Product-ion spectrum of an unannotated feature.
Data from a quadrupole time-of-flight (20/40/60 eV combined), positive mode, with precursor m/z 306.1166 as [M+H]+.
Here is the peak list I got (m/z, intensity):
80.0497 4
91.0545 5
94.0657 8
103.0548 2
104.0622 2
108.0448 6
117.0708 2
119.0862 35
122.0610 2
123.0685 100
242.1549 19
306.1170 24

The [M+H]+ assignment implies a neutral mass of 306.1166 - 1.0073 = 305.1093 Da.
Formula: C16H19NO3S, +2.5 ppm, RDBE 8 (one of 38 candidates at 10 ppm).
Fragment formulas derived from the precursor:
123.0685 C7H9NO+, loss of C9H11O2S
119.0862 C9H11+, loss of C7H9NO3S
108.0448 C6H6NO+, loss of C10H14O2S
94.0657 C6H8N+, loss of C10H12O3S
91.0545 C7H7+, loss of C9H13NO3S; benzyl/tropylium
80.0497 C5H6N+, loss of C11H14O3S
Fragment-to-structure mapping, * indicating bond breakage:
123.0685 *Cc1ccn(C)c(=O)c1
119.0862 *Cc1cc(C)ccc1C
108.0448 *c1ccn(C)c(=O)c1
Compound: c1cc(C)cc(CS(=O)(=O)Cc2ccn(C)c(=O)c2)c1C; Formula: C16H19NO3S
